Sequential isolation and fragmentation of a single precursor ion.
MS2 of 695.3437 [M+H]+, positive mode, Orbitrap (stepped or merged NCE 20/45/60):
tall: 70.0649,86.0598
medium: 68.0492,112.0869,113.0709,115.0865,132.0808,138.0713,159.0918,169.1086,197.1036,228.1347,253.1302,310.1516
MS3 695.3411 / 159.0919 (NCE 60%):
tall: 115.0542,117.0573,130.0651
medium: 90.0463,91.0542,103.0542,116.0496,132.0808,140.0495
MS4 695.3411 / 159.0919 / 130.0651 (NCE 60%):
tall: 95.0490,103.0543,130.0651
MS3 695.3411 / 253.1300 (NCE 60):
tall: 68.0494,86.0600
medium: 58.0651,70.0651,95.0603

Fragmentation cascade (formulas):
C33H44FN10O6+, minus C23H33FN8O6 gives C10H11N2+, minus CH3N gives C9H8N+
C33H44FN10O6+, minus C22H27FN6O3 gives C11H17N4O3+
Give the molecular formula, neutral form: C33H43FN10O6
Record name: Nemifitide
Proposed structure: NC(=O)C(Cc1c[nH]c2ccccc12)NC(=O)CNC(=O)C(CCCN=C(N)N)NC(=O)C1CC(O)CN1C(=O)C(N)Cc1ccc(F)cc1
